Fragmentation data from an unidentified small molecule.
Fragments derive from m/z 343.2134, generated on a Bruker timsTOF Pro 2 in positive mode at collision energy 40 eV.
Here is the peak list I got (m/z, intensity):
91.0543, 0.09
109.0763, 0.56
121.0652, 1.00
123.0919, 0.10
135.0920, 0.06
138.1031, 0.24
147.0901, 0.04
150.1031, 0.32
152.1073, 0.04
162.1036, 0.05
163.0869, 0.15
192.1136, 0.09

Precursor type [M+H]+; M(neutral) = 343.2134 - 1.0073 = 342.2061 Da.
33 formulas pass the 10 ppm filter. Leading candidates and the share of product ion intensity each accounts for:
C19H26N4O2 +1.6 ppm, 97%
C16H27FN4O3 -1.7 ppm, 97%
C14H27ClN8 +4.1 ppm, 90%
C12H23FN10O +6.1 ppm, 97%
C16H30N4O2S -8.3 ppm, 97%
Tied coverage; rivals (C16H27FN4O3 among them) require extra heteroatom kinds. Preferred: C19H26N4O2, +1.6 ppm, RDBE 9.
Working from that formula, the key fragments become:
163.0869 C9H11N2O+, loss of C10H16N2O
150.1031 C8H12N3+, loss of C11H15NO2
138.1031 C7H12N3+, loss of C12H15NO2
123.0919 C7H11N2+, loss of C12H16N2O2
121.0652 C8H9O+, loss of C11H18N4O
109.0763 C6H9N2+, loss of C13H18N2O2
91.0543 C7H7+, loss of C12H20N4O2; benzyl/tropylium
Cleaved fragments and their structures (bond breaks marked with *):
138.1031 *NCC(*)c1cnn(C)c1C
123.0919 *CC(*)c1cnn(C)c1C
121.0652 *Cc1cccc(OC)c1
109.0763 *C(*)c1cnn(C)c1C
Formula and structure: C19H26N4O2; COc1cccc(CN(C)C(=O)C2CNCC2c2cnn(C)c2C)c1
Isomeric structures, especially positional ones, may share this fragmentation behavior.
